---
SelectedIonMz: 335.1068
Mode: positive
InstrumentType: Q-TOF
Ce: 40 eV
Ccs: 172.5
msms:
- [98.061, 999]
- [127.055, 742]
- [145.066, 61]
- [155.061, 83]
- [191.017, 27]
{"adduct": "[M+H]+", "formula": "C16H18N2O4S", "smiles": "CC1OCCN(S(=O)(=O)c2ccc3ccccc3c2)C1C(N)=O"}
